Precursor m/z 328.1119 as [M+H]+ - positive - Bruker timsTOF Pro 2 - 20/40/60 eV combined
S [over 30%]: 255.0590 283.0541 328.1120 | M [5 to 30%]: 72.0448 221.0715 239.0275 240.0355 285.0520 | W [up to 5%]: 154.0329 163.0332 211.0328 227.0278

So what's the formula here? C17H17N3O2S
Propose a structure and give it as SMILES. c1(Oc2cccc(C(=O)N(C)C)c2)ncnc2sc(CC)cc12
